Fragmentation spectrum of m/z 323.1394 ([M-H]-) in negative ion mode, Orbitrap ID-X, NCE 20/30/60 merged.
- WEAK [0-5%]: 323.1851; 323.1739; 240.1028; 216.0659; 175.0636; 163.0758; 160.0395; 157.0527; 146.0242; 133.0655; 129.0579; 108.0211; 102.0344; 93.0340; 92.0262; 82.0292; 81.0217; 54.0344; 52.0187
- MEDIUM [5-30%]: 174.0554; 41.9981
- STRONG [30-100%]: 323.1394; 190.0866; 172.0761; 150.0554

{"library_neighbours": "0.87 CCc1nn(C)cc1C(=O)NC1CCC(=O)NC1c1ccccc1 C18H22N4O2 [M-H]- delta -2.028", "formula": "C19H20N2O3", "precursor_ion": "C19H19N2O3-", "smiles": "COc1cccc(C(=O)NC2CCC(=O)NC2c2ccccc2)c1"}
